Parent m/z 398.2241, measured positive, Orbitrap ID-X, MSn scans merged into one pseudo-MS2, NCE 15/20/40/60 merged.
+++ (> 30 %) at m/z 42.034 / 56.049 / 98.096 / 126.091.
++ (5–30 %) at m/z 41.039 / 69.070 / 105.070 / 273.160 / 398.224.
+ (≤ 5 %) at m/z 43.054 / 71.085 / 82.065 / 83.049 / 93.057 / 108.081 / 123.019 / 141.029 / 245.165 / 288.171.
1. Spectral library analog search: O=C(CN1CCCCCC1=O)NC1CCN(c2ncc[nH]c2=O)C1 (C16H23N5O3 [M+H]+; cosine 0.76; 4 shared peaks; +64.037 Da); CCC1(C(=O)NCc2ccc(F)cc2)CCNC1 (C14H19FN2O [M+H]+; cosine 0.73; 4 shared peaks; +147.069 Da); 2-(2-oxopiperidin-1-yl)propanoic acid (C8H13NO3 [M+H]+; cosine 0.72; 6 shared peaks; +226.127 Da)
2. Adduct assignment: [M+H]+
3. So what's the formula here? C23H28FN3O2
4. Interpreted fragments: 273.160 C16H21N2O2+; 126.091 C7H12NO+; 105.070 C8H9+; 98.096 C6H12N+; 69.070 C5H9+; 56.049 C3H6N+; 42.034 C2H4N+; 41.039 C3H5+
5. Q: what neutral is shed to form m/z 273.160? C7H8FN
6. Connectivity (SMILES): Cc1ccc(CNC(=O)C2(C)CCN(C(=O)Nc3ccc(C)c(F)c3)CC2)cc1
7. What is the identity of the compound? N1-(3-FLUORO-4-METHYLPHENYL)-4-METHYL-N4-[(4-METHYLPHENYL)METHYL]PIPERIDINE-1,4-DICARBOXAMIDE
